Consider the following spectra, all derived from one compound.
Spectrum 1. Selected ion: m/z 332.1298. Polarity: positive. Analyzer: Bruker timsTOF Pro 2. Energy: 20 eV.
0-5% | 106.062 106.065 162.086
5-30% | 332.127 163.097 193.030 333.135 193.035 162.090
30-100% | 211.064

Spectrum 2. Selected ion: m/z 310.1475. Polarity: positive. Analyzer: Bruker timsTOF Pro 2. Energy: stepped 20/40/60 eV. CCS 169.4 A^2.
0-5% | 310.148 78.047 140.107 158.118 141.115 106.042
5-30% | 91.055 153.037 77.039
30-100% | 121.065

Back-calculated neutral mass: 309.1406 from 332.1298 as [M+Na]+, 309.1402 from 310.1475 as [M+H]+.
Neutral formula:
C16H23NO3S
Peak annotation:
from the [M+Na]+ precursor, 211.064 C8H14NNaO2S+, 193.030 C8H10NaO2S+, 163.097 C8H14NNaO+, 106.065 C7H8N+, 106.062 C5H9NNa+
Compound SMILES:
COc1cccc(CS(=O)C(C)C(=O)NC2CCCC2)c1
